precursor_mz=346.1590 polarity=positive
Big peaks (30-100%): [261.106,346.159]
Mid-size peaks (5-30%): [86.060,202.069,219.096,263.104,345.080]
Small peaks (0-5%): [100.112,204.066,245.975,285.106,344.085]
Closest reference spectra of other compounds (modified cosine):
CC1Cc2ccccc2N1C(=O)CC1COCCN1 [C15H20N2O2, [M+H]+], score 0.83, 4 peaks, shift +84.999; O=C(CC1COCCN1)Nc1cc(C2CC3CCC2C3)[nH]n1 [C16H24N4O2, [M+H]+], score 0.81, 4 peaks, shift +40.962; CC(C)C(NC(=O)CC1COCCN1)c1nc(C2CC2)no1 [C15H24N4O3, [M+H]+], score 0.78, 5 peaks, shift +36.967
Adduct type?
[M+H]+
Monoisotopic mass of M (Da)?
345.1511
Formula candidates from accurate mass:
C18H23N3O2S (+1.8 ppm), C13H18F3N7O (-2.2 ppm), C15H27ClF3NS (+3.6 ppm), C13H29FNO4PS (-6.3 ppm), C14H19N9S (+9.6 ppm); 57 CHNOPSFCl formulas within 10 ppm
Formula:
C18H23N3O2S
Canonical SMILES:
O=C(CC1COCCN1)NCc1csc(CCc2ccccc2)n1
MS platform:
Bruker timsTOF Pro 2
Which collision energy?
20 eV
CCS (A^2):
172.9
